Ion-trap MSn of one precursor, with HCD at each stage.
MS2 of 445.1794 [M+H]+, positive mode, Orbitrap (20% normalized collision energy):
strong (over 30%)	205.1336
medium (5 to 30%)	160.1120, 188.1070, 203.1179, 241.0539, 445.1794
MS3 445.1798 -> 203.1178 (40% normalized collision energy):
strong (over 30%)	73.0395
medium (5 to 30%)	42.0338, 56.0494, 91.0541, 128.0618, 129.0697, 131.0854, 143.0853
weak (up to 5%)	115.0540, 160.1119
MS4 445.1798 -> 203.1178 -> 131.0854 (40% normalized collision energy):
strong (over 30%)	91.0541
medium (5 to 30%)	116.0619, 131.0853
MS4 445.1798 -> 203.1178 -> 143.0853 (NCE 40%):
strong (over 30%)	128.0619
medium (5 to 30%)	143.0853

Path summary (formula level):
C23H27ClFN4O2+ -(C11H12ClFN2O)-> C12H15N2O+ -(C2H4N2O)-> C10H11+
C23H27ClFN4O2+ -(C11H12ClFN2O)-> C12H15N2O+ -(CH4N2O)-> C11H11+
FORMULA	C23H26ClFN4O2
SMILES	c1(C2(C(N)=O)CCN(C(=O)NC3CCN(c4ccc(Cl)c(F)c4)C3)CC2)ccccc1
